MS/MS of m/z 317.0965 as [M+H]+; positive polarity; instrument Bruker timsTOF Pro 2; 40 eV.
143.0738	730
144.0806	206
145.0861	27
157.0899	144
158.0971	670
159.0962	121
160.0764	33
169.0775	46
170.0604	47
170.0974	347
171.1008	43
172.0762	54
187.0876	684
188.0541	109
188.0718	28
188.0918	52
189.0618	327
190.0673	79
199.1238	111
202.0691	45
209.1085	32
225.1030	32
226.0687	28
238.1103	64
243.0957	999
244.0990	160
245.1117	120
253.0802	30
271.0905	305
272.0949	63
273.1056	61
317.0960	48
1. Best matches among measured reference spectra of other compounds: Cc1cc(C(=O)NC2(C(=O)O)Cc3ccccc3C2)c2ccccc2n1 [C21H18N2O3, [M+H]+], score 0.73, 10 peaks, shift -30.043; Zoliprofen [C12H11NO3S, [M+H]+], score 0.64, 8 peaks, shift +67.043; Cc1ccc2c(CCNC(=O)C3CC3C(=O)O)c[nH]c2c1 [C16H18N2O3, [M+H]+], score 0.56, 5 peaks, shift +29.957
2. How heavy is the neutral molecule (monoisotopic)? 316.0882
3. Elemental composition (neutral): C16H16N2O3S
4. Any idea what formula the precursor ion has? C16H17N2O3S+
5. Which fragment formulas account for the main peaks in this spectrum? 271.0905 C15H15N2OS+, 245.1117 C14H17N2S+, 243.0957 C14H15N2S+, 187.0876 C11H11N2O+, 143.0738 C10H9N+
6. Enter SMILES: Cc1cc(C(=O)NC2(C(=O)O)CCSC2)c2ccccc2n1
